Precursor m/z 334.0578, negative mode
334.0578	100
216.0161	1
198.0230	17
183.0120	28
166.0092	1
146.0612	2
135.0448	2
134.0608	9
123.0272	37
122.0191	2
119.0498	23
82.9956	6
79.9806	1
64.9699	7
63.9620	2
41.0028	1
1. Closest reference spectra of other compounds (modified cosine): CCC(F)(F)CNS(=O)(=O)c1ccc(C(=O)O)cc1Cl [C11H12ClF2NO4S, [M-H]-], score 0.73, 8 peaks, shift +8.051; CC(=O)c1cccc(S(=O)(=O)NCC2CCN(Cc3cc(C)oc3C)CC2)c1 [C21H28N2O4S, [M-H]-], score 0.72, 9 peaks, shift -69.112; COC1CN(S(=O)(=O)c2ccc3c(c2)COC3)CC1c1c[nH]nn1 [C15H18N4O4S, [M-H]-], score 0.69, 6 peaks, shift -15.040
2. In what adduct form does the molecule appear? [M-H]-
3. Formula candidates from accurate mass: C16H17NO3S2 (+0.3 ppm), C8H10F5N5O4 (-0.7 ppm), C17H10FN5S (+2.9 ppm), C15H12F2N3O2P (+4.6 ppm), C12H18Cl2F3NO2 (-4.8 ppm); 45 CHNOPSFCl formulas within 5 ppm
4. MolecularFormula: C16H17NO3S2
5. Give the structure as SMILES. CC(=O)c1cccc(S(=O)(=O)NCC2(c3cccs3)CC2)c1
6. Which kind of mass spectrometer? Orbitrap ID-X
7. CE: merged NCE 20/45/60
